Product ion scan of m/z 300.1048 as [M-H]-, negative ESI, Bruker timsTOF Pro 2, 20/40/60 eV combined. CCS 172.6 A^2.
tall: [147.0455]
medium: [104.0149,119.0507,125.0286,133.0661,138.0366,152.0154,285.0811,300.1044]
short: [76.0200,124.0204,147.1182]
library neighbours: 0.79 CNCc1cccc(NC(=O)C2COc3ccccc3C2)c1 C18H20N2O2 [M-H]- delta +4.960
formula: C17H16FNO3
smiles: COc1ccc(NC(=O)C2COc3ccccc3C2)cc1F
